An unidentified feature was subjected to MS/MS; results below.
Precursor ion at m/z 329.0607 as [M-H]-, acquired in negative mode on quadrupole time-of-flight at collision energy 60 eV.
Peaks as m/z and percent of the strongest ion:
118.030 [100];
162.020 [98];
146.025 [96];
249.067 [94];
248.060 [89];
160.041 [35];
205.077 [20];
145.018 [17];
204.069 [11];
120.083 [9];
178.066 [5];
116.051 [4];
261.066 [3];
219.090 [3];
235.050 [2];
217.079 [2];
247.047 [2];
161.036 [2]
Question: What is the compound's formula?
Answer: C16H14N2O4S
Question: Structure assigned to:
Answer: N-(2-ethylphenyl)-1,3-dioxo-2,3-dihydro-1H-isoindole-5-sulfonamide
Question: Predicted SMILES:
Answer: CCc1ccccc1NS(=O)(=O)c1ccc2c(c1)C(=O)NC2=O
